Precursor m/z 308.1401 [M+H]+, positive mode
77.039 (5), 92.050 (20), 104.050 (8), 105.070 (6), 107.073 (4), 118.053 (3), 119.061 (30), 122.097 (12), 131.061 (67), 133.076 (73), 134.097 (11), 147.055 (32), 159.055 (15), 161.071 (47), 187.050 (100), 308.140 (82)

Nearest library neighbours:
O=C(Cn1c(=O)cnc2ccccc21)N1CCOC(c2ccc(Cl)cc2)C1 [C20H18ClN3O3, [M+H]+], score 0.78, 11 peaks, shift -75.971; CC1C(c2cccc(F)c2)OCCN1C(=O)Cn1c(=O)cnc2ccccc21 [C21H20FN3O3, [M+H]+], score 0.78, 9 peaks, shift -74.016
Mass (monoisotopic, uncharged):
307.1321
Which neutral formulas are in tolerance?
C9H19FN7O2P (+2.1 ppm), C18H17N3O2 (+2.4 ppm), C12H19F2N3O4 (-5.0 ppm); 30 CHNOPSFCl formulas within 10 ppm
Neutral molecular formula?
C18H17N3O2
Functional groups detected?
amide, benzene ring
Which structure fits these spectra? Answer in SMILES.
Cc1cc(C)cc(NC(=O)Cn2c(=O)cnc3ccccc32)c1
MS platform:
Bruker timsTOF Pro 2
Collision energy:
20/40/60 eV combined
Collision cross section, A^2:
180.4
